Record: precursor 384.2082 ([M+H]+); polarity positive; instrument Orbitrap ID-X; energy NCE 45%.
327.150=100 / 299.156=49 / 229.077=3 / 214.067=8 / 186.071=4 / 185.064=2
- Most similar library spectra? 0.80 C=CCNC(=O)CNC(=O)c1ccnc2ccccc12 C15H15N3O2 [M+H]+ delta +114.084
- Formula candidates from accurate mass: C22H26FN3O2 (0.0 ppm), C13H28F2N7O2P (-0.2 ppm), C14H28ClF2N7O (-0.7 ppm), C23H30NO2P (-1.3 ppm), C16H32Cl2FN5 (-2.5 ppm); 28 CHNOPSFCl formulas within 5 ppm
- Neutral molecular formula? C22H26FN3O2
- Precursor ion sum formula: C22H27FN3O2+
- To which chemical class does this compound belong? Pyridines and derivatives / Phenylpyridines
- Molecular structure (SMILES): Cc1c(F)cc(C(=O)NC2CC2)cc1-c1ccc(C(=O)NCC(C)(C)C)cn1
- Which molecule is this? Losmapimod
